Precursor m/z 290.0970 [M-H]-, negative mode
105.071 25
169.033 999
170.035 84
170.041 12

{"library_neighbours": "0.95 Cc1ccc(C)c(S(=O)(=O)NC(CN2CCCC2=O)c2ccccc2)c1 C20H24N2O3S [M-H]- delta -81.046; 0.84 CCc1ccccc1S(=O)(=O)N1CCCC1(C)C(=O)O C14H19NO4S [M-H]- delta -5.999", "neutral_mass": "291.1041", "formula": "C14H17N3O2S", "fragments": "169.033 C8H9O2S-", "smiles": "Cc1ccc(S(=O)(=O)Cc2nc(C3CC3)n[nH]2)cc1C", "name": "3-cyclopropyl-5-[(3,4-dimethylbenzenesulfonyl)methyl]-1H-1,2,4-triazole", "instrument": "Bruker timsTOF Pro 2", "collision_energy": "20 eV", "ccs": "164.6"}
